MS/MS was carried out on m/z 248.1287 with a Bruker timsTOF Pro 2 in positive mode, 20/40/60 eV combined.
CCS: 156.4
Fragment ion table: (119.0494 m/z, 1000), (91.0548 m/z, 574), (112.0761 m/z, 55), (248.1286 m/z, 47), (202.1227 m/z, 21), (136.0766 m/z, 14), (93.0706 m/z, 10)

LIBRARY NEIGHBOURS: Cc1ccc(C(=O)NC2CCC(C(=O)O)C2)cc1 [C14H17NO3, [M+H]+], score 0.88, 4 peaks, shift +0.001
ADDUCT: [M+H]+
CANDIDATE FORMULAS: C11H18FNO4 (-2.3 ppm), C14H17NO3 (+2.3 ppm), C9H17F4NO2 (+7.6 ppm), C12H14FN5 (-7.7 ppm), C7H14FN7O2 (+8.6 ppm); 9 CHNOPSFCl formulas within 10 ppm
FORMULA: C14H17NO3
PRECURSOR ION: C14H18NO3+
FRAGMENTS: 119.0494 C8H7O+; 112.0761 C6H10NO+; 91.0548 C7H7+
SMILES: Cc1cccc(C(=O)NC2CCC(C(=O)O)C2)c1
